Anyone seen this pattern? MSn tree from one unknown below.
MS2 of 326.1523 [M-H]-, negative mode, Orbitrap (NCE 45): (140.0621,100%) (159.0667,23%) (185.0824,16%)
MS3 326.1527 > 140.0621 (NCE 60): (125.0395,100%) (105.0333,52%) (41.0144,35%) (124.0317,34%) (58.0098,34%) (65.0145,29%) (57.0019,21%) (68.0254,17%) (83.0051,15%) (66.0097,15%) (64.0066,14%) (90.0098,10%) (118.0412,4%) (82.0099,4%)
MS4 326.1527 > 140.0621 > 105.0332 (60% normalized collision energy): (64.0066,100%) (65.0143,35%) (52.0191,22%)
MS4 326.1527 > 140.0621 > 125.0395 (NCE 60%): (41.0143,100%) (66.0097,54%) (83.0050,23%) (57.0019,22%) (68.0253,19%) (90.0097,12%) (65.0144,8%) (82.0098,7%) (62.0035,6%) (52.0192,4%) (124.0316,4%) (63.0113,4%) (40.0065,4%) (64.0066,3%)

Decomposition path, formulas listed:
C16H17FN7- -(C10H10N4)-> C6H7FN3- -(CH4F)-> C5H3N3-
C16H17FN7- -(C10H10N4)-> C6H7FN3- -(CH3)-> C5H4FN3-
{"formula": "C16H18FN7", "smiles": "CCc1ncnc(N2CCN(c3ncnc4cc[nH]c34)CC2)c1F"}
